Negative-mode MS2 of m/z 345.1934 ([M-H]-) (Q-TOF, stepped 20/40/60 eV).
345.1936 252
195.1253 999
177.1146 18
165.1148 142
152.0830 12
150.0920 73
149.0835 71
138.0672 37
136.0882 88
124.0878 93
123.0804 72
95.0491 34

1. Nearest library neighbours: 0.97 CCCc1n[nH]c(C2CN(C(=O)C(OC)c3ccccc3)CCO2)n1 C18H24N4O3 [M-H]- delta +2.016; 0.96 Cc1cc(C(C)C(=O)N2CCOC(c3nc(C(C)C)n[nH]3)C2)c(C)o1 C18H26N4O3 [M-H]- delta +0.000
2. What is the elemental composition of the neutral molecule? C18H26N4O3
3. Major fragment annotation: 195.1253 C9H15N4O-, 165.1148 C8H13N4-, 150.0920 C9H12NO-, 149.0835 C7H9N4-, 138.0672 C6H8N3O-, 136.0882 C7H10N3-, 124.0878 C6H10N3-, 123.0804 C8H11O-
4. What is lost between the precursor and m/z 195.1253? C9H10O2
5. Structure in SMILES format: CCCc1n[nH]c(C2CN(C(=O)C(C)c3cc(C)oc3C)CCO2)n1
